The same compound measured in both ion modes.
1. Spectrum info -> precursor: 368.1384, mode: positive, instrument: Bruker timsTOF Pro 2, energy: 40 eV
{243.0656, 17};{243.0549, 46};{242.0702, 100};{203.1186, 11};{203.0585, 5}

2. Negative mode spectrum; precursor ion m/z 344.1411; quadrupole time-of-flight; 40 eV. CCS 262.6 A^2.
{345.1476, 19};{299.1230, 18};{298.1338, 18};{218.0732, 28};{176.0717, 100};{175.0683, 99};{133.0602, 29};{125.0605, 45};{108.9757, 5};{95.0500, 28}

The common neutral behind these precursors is 345.1492 from 368.1384 as [M+Na]+, 345.1484 from 344.1411 as [M-H]-.
Q: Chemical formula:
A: C18H20FN3O3
Q: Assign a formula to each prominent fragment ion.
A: from the [M+Na]+ precursor, 242.0702 C11H10FN3NaO+
Q: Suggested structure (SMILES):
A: n1(C)nc(C(=O)NC2(C(=O)O)CCCCC2)cc1-c1ccc(F)cc1
